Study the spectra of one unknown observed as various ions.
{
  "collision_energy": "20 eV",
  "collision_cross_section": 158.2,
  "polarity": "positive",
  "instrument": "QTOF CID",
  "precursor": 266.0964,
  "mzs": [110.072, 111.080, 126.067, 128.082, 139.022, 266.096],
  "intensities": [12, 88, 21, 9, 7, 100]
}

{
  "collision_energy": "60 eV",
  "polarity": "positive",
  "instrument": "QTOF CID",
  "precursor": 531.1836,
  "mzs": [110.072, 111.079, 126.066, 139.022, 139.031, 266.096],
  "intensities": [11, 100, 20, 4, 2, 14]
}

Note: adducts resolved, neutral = 265.0891 from 266.0964 as [M+H]+, 265.0882 from 531.1836 as [2M+H]+.
- So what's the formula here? C12H15N3O2S
- Annotate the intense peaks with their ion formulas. from the [2M+H]+ precursor, 139.022 C7H7OS+, 110.072 C5H8N3+
- Suggested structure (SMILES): Cc1ccc(S(=O)(=O)Cc2nnc(C)n2C)cc1
